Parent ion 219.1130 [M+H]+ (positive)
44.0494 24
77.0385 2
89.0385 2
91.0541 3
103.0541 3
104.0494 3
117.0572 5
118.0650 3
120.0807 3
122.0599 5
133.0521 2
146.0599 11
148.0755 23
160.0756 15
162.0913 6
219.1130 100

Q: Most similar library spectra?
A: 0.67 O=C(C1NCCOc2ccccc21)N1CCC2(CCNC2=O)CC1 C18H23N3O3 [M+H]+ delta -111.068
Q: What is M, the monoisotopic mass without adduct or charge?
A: 218.1055
Q: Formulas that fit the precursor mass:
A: C12H14N2O2 (+0.9 ppm), C9H15FN2O3 (-4.3 ppm), C7H15ClN6 (+4.8 ppm)
Q: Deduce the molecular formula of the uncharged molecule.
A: C12H14N2O2
Q: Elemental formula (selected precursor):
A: C12H15N2O2+
Q: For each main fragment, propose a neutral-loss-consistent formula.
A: 162.0913 C10H12NO+, 160.0756 C10H10NO+, 148.0755 C9H10NO+, 146.0599 C9H8NO+, 44.0494 C2H6N+
Q: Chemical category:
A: Alkaloids and derivatives > Lupin alkaloids
Q: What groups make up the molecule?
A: pyridine, piperidine
Q: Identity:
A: N-Formylcytisine
Q: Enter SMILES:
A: O=CN1CC2CC(C1)c1cccc(=O)n1C2
Q: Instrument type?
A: Orbitrap ID-X, MSn scans merged into one pseudo-MS2
Q: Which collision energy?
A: NCE 20/40/60 merged
